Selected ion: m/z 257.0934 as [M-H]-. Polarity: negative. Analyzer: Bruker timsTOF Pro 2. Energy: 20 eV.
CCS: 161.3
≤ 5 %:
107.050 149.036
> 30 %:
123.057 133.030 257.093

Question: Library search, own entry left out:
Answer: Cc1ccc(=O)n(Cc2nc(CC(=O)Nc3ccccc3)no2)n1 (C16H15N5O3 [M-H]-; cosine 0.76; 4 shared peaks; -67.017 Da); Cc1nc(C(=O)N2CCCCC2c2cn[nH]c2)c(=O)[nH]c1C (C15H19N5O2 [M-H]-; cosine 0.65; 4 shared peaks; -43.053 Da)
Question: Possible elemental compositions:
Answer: C14H14N2O3 (+0.9 ppm), C7H14N8OS (-1.7 ppm), C7H20ClN4O2P (-2.2 ppm), C8H20Cl2N4O (-2.9 ppm); 25 CHNOPSFCl formulas within 10 ppm
Question: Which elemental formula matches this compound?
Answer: C14H14N2O3
Question: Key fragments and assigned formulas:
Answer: 149.036 C7H5N2O2-, 133.030 C8H5O2-, 123.057 C6H7N2O-
Question: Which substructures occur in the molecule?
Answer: amide; phenol; benzene ring; pyridine
Question: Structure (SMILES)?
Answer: Cc1cc(NC(=O)Cc2ccccc2O)c[nH]c1=O
